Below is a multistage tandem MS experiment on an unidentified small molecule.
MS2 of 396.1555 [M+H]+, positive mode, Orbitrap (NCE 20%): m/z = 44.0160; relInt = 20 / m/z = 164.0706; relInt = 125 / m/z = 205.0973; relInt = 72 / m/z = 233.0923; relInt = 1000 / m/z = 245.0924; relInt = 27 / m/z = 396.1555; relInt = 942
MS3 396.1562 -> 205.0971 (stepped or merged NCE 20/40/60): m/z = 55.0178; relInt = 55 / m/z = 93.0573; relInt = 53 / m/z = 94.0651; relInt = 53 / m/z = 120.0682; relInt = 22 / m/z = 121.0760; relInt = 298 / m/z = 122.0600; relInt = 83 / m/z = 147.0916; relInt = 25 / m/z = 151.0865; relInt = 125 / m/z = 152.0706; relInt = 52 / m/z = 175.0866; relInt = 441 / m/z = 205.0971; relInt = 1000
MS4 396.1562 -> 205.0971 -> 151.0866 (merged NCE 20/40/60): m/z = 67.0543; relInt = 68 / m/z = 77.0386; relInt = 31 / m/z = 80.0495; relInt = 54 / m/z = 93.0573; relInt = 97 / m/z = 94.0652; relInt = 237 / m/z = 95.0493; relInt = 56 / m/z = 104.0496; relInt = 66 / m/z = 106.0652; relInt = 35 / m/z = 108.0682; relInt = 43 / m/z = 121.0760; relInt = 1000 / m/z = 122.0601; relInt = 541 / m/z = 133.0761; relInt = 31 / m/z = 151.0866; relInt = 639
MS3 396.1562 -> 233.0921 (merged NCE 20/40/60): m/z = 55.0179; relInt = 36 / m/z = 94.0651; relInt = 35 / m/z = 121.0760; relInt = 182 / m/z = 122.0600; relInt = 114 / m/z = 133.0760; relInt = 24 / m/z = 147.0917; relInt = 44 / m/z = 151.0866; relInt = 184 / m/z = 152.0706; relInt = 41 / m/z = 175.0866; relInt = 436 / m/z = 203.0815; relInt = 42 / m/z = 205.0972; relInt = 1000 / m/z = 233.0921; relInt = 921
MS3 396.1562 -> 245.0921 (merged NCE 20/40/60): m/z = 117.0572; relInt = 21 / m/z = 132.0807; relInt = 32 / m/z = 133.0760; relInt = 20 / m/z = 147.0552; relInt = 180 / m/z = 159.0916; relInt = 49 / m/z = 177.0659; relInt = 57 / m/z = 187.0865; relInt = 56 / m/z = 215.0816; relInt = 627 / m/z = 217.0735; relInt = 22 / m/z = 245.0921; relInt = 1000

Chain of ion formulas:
C21H22N3O5+ -(C10H9NO3)-> C11H13N2O2+ -(C3H2O)-> C8H11N2O+
C21H22N3O5+ -(C9H9NO2)-> C12H13N2O3+
C21H22N3O5+ -(C8H9NO2)-> C13H13N2O3+
formula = C21H21N3O5
smiles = O=C(Nc1cnc2c(c1)COCC2)C1CC(=O)N(c2ccc3c(c2)OCCO3)C1
